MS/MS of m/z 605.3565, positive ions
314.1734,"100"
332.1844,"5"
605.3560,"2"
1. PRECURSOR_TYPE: [2M+Na]+
2. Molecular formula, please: C17H25NO3
3. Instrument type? Bruker timsTOF Pro 2
4. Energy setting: 20 eV
5. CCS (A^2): 266.0
